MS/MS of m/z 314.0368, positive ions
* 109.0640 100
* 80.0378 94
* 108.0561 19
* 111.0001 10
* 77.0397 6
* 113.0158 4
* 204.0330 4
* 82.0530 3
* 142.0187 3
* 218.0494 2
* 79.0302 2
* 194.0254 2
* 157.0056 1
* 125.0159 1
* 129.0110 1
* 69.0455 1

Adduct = [M+H]+
Candidate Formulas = C12H12ClN3O3S (+2.3 ppm), C10H5F6N3O2 (+3.0 ppm), C10H3N9O4 (-4.1 ppm); 76 CHNOPSFCl formulas within 10 ppm
Formula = C12H12ClN3O3S
Rdbe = 8
Smiles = COc1ccc(Cl)cc1S(=O)(=O)N(C)c1cnccn1
Instrument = Bruker timsTOF Pro 2
Collision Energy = 40 eV
Ccs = 167.3
